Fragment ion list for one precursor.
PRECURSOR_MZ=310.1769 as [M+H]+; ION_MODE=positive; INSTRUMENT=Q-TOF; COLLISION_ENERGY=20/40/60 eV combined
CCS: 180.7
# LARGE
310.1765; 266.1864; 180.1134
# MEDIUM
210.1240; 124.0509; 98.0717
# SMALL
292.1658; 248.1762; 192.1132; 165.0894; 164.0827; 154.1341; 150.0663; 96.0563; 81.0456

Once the [M+H]+ adduct is accounted for, M = 310.1769 - 1.0073 = 309.1696 Da.
Of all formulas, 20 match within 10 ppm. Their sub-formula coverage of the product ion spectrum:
C15H23N3O4 +2.5 ppm, 100%
C13H28NO5P -2.9 ppm, 99%
C14H28ClNO4 -3.4 ppm, 97%
C14H26F2NO2P +8.7 ppm, 99%
Parsimony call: C15H23N3O4 (+2.5 ppm, RDBE 6) beats C13H28NO5P, which covers the fragments equally but needs more heteroatom kinds.
Annotated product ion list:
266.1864 C14H24N3O2+, loss of carbon dioxide (CO2)
248.1762 C14H22N3O+, loss of CH2O3
210.1240 C10H16N3O2+, loss of C5H8O2
192.1132 C10H14N3O+, loss of C5H10O3
180.1134 C9H14N3O+, loss of C6H10O3
164.0827 C8H10N3O+, loss of C7H14O3
154.1341 C8H16N3+, loss of C7H8O4
124.0509 C5H6N3O+, loss of C10H18O3
98.0717 C4H8N3+, loss of C11H16O4
Assign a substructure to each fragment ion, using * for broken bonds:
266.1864 *C1(C(=O)Nc2cc(C(C)(C)C)nn2C)CCOCC1
210.1240 *c1cc(NC(=O)C2(*)CCOCC2)n(C)n1
180.1134 *C(=O)Nc1cc(C(C)(C)C)nn1C
154.1341 *Nc1cc(C(C)(C)C)nn1C
Output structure Cn1nc(C(C)(C)C)cc1NC(=O)C1(C(=O)O)CCOCC1, formula C15H23N3O4.
